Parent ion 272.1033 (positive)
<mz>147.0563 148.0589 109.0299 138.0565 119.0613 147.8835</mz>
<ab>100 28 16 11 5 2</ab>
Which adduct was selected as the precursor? [M+H]+. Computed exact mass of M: 271.0957. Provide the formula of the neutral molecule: C14H13N3O3. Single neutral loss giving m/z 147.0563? C6H7NO2. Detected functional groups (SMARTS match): amide; benzene ring; furan; imidazole. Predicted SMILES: Cc1ccoc1C(=O)NCc1ccc2[nH]c(=O)[nH]c2c1. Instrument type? Bruker timsTOF Pro 2. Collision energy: 20 eV. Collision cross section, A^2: 160.7.
